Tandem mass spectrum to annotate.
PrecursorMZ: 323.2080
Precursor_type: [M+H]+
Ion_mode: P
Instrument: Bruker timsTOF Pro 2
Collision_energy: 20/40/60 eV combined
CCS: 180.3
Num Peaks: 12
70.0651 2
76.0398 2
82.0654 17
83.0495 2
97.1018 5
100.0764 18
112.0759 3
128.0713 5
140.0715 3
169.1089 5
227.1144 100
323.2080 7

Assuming [M+H]+, what neutral mass results? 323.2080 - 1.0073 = 322.2007 Da.
Formula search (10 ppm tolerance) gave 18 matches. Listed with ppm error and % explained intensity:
C16H26N4O3 +0.7 ppm, 100%
C9H26N10OS -1.4 ppm, 97%
C10H27N8O2P +3.9 ppm, 100%
C14H31N2O4P -4.4 ppm, 98%
Tie-break: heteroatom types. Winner C16H26N4O3 (+0.7 ppm, RDBE 6); runner-up C10H27N8O2P needs more element kinds.
Here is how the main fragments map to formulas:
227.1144 C9H15N4O3+, loss of C7H12
169.1089 C7H13N4O+, loss of C9H14O2
128.0713 C6H10NO2+, loss of C10H17N3O
100.0764 C5H10NO+, loss of C11H17N3O2
82.0654 C5H8N+, loss of C11H19N3O3
Q: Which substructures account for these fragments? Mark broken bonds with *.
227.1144 *OCC(=O)N1CCC(O)(Cn2ccnn2)C1
169.1089 *N1CCC(O)(Cn2ccnn2)C1
100.0764 *CC1(O)CCN(*)C1
The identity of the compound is C1CN(C(=O)COC2CCC(C)CC2)CC1(O)Cn1ccnn1, formula C16H26N4O3.
